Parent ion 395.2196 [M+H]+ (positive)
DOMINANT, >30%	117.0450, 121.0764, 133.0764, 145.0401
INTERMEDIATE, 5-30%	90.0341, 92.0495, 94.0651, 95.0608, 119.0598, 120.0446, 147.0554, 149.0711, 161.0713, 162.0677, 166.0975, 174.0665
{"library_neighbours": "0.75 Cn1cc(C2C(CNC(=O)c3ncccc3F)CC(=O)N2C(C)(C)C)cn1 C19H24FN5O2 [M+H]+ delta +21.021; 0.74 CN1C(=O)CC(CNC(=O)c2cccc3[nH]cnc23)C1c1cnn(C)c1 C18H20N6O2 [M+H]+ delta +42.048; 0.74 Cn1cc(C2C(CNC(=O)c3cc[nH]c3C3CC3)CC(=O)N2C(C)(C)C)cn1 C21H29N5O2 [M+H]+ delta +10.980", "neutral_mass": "394.2117", "formula": "C21H26N6O2", "precursor_ion": "C21H27N6O2+", "fragments": "174.0665 C9H8N3O+; 162.0677 C8H8N3O+; 161.0713 C9H9N2O+; 147.0554 C8H7N2O+; 145.0401 C8H5N2O+; 133.0764 C8H9N2+; 121.0764 C7H9N2+; 117.0450 C7H5N2+", "smiles": "Cn1cc(C2C(CNC(=O)c3ccn4cncc4c3)CC(=O)N2C(C)(C)C)cn1", "instrument": "Bruker timsTOF Pro 2", "collision_energy": "60 eV", "ccs": "202.8"}
